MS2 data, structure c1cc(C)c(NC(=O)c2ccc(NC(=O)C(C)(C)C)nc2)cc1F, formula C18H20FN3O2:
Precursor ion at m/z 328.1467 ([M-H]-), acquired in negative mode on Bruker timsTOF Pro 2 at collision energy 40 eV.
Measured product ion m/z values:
93.0461 47 C5H5N2-
100.0768 34 C5H10NO-
120.0325 235 C6H4N2O-
125.0718 101
150.0357 88 C8H5FNO-
177.1034 999 C10H13N2O-
242.0732 22 C13H9FN3O-
310.1357 39 C18H17FN3O-
328.1483 141 C18H19FN3O2-
Collision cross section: 189.3
